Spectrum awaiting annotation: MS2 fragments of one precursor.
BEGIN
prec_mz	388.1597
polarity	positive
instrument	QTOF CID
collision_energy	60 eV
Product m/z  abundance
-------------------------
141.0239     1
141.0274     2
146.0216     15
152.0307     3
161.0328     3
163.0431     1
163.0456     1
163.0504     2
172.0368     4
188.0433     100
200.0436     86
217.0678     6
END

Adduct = [M+H]+
Formula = C16H20F3N5O3
Groups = amide, carbamate, pyridine, trifluoromethyl
Smiles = CC(C)(C)OC(=O)NCCC(=O)NCc1nnc2ccc(C(F)(F)F)cn12
